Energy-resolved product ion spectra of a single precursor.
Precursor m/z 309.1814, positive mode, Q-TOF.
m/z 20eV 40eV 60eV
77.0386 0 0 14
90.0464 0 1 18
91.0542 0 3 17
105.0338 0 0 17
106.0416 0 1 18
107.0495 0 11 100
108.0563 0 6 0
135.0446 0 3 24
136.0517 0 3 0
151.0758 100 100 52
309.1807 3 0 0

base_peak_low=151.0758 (C9H11O2+); base_peak_high=107.0495 (C7H7O+)
{"adduct": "[M+H]+", "formula": "C16H24N2O4", "smiles": "COc1ccc(CN2CCN(CCC(=O)O)CC2)cc1OC"}
